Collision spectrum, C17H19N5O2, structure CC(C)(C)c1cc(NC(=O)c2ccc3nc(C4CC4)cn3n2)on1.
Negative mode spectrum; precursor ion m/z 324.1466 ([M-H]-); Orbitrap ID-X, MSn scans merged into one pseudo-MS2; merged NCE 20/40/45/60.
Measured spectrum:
TALL (> 30 %): 158.0722
MEDIUM (5–30 %): 131.0614 170.0722 324.1467
SHORT (≤ 5 %): 50.0035 65.0144 131.0489 157.0645
